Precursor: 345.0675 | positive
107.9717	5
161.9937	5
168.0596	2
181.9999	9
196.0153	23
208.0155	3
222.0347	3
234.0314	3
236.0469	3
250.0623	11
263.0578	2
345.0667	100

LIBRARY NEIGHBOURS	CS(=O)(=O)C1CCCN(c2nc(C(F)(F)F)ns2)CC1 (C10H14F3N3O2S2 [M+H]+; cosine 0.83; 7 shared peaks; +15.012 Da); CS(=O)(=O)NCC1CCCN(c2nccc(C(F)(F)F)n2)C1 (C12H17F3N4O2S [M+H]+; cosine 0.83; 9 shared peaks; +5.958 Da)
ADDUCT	[M+H]+
FORMULA	C10H15F3N4O2S2
SMILES	CS(=O)(=O)NCC1CCCN(c2nc(C(F)(F)F)ns2)C1
NAME	N-({1-[3-(trifluoromethyl)-1,2,4-thiadiazol-5-yl]piperidin-3-yl}methyl)methanesulfonamide
INSTRUMENT	Bruker timsTOF Pro 2
COLLISION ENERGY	stepped 20/40/60 eV
CCS	162.7
